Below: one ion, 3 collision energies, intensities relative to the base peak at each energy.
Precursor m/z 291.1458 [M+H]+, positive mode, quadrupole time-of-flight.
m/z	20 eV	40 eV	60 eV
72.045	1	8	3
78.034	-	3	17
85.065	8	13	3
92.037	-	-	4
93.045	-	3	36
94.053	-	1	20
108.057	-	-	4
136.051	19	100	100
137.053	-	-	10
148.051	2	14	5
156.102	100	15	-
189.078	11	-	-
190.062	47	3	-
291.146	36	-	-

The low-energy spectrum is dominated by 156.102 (C8H14NO2+), the high-energy spectrum by 136.051 (C6H6N3O+).
1. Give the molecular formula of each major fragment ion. 190.062 C9H8N3O2+, 189.078 C9H9N4O+, 156.102 C8H14NO2+, 148.051 C7H6N3O+, 136.051 C6H6N3O+, 85.065 C5H9O+, 78.034 C5H4N+
2. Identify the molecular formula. C14H18N4O3
3. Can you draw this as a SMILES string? CC1(NC(=O)CCn2nc3ccccn3c2=O)CCOC1
